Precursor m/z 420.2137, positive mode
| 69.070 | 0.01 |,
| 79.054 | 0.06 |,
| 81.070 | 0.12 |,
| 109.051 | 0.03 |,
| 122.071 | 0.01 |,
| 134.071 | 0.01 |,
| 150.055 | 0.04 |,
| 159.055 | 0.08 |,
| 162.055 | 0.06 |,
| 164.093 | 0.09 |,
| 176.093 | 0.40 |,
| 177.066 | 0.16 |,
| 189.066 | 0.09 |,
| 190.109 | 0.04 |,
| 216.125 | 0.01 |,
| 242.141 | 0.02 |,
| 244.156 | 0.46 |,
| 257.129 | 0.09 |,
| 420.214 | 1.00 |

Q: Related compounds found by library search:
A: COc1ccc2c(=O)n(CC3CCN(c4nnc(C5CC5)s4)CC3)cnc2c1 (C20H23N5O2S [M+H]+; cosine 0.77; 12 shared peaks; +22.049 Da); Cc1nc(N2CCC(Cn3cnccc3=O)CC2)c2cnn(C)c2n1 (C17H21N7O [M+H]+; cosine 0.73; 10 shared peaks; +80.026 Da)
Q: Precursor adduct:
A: [M+H]+
Q: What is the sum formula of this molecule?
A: C22H25N7O2
Q: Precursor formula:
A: C22H26N7O2+
Q: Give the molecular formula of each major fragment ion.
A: 257.129 C15H17N2O2+; 244.156 C13H18N5+; 177.066 C9H9N2O2+; 176.093 C8H10N5+; 81.070 C6H9+
Q: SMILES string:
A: COc1ccc2c(=O)n(CC3CCN(c4c(C)c(C)nc5ncnn45)CC3)cnc2c1
Q: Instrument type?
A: Orbitrap ID-X
Q: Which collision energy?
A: stepped or merged NCE 20/45/60
